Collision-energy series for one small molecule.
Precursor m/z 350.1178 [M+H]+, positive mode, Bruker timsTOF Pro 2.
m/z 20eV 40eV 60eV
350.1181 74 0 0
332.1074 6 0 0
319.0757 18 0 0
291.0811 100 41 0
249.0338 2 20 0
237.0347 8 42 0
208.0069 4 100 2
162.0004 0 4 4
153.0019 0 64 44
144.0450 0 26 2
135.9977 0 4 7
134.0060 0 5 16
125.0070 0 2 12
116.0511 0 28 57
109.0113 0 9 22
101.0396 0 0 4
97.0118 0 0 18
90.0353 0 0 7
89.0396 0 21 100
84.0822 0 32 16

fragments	319.0757 C15H15N2O4S+, 291.0811 C14H15N2O3S+, 249.0338 C11H9N2O3S+, 208.0069 C9H6NO3S+, 144.0450 C9H6NO+, 134.0060 C7H4NS+, 125.0070 C6H5OS+, 116.0511 C8H6N+
formula	C16H19N3O4S
smiles	CNC(=O)C1CCCN(S(=O)(=O)c2ccccc2-c2ccno2)C1
